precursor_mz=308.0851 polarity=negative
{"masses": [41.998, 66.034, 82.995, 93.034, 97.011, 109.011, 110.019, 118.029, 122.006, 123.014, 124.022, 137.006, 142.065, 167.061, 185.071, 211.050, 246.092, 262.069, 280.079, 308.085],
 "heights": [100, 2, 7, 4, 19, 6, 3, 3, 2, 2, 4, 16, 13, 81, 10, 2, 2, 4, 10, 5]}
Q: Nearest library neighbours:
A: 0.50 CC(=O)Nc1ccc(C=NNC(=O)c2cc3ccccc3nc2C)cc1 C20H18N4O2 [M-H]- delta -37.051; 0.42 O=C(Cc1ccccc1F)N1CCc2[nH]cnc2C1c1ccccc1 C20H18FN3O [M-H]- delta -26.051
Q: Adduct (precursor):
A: [M-H]-
Q: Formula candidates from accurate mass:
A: C14H13F2N3O3 (-0.4 ppm), C19H16ClNO (+1.1 ppm), C16H17ClFNO2 (-2.6 ppm), C17H15N3OS (-3.9 ppm); 24 CHNOPSFCl formulas within 5 ppm
Q: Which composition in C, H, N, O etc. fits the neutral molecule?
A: C17H15N3OS
Q: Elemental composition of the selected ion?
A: C17H14N3OS-
Q: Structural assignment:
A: C(=NNC(=O)c1ccc(-n2cccc2)cc1)c1sccc1C
Q: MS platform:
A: Orbitrap ID-X
Q: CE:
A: NCE 45%
